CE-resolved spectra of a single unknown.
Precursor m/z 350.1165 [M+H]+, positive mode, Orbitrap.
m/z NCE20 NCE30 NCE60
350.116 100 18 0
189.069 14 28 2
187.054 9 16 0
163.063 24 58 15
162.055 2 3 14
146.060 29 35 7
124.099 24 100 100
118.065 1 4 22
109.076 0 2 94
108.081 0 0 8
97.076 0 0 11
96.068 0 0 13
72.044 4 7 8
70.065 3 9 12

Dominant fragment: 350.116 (C16H20N3O4S+) at low energy, 124.099 (C7H12N2+) at high energy.
1. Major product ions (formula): 189.069 C7H13N2O2S+, 187.054 C7H11N2O2S+, 163.063 C9H9NO2+, 162.055 C9H8NO2+, 146.060 C9H8NO+, 124.099 C7H12N2+, 118.065 C8H8N+, 109.076 C6H9N2+
2. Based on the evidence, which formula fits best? C16H19N3O4S
3. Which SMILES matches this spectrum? CCn1nc(C)c(S(=O)(=O)N2CCc3cc(C(=O)O)ccc32)c1C
